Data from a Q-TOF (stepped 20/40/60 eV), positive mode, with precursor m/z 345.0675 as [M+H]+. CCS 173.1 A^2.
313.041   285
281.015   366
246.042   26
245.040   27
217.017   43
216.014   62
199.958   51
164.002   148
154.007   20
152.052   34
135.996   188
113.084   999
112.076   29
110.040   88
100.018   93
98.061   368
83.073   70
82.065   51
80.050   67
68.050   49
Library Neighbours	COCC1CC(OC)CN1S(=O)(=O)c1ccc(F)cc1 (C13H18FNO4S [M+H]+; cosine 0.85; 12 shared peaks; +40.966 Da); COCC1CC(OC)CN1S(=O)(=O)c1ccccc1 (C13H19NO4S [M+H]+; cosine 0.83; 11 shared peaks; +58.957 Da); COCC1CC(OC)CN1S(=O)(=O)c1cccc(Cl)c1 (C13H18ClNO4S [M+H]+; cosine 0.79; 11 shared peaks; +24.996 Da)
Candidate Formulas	C22H13ClO2 (-0.5 ppm), C13H15ClFN4O2P (-0.9 ppm), C14H17ClN2O4S (+1.4 ppm), C15H15F3N2S2 (-7.7 ppm), C7H9ClF4N10 (-9.9 ppm); 123 CHNOPSFCl formulas within 10 ppm
Formula	C14H17ClN2O4S
Smiles	COCC1CC(OC)CN1S(=O)(=O)c1ccc(C#N)c(Cl)c1
